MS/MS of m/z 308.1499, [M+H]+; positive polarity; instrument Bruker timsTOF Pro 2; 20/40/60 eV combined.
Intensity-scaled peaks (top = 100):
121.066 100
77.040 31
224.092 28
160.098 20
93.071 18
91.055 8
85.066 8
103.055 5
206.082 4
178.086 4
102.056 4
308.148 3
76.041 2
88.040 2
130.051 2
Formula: C16H21NO5. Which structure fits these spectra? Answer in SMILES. CC(Oc1ccccc1)C(=O)N(CC(=O)O)C1CCOCC1.
